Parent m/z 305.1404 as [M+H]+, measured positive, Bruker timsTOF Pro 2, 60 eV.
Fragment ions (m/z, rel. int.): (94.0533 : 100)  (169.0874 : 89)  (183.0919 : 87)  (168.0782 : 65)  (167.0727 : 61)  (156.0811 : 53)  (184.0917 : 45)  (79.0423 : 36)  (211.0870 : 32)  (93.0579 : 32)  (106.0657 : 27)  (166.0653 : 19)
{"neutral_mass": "304.1324", "formula": "C18H16N4O", "smiles": "Cc1cc(C(=O)Nc2ccc(Cc3ccncc3)cc2)cnn1"}
